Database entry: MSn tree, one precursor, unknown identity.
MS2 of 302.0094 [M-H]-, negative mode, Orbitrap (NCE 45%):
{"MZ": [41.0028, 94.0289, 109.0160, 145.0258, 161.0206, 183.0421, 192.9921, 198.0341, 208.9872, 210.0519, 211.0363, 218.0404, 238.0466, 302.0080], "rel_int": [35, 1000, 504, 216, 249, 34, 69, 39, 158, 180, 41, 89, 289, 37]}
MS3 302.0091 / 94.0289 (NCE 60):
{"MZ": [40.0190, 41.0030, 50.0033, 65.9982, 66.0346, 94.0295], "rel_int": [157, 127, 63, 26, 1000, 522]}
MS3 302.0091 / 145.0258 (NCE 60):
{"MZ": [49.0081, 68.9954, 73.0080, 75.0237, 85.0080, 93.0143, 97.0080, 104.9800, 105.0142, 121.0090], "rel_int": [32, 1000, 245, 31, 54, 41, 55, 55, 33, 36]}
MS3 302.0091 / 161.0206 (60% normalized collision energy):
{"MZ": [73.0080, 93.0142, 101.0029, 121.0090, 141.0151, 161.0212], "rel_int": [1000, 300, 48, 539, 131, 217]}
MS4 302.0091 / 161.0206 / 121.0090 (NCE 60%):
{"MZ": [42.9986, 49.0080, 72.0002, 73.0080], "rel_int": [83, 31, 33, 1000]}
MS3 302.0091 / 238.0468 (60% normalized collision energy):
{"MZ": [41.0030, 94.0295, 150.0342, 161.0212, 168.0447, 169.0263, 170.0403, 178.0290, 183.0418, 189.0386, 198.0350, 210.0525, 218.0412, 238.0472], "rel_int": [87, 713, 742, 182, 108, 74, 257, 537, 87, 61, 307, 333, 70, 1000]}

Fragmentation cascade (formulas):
C12H7F3NO3S-, minus C7H3F3O2S gives C5H4NO-
- Formula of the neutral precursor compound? C12H8F3NO3S
- Any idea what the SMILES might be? O=S(=O)(c1cccc(C(F)(F)F)c1)c1ccc(O)cn1
